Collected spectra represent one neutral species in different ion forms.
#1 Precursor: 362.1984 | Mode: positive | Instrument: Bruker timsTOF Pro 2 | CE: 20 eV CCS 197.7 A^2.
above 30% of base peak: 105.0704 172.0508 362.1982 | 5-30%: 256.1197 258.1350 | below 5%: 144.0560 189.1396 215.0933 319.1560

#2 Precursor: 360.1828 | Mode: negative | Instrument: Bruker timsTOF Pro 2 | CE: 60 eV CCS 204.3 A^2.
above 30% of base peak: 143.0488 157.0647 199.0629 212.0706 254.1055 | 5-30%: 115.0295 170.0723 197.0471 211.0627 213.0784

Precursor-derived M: 361.1911 from 362.1984 as [M+H]+, 361.1901 from 360.1828 as [M-H]-.
- Formula: C21H23N5O
- Write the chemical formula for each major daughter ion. from the [M+H]+ precursor, 258.1350 C13H16N5O+; 256.1197 C13H14N5O+; 172.0508 C9H6N3O+; 105.0704 C8H9+
- Structure, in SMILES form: Cc1ccccc1CN1CCN(C(=O)c2ccc(-c3ncn[nH]3)cc2)CC1
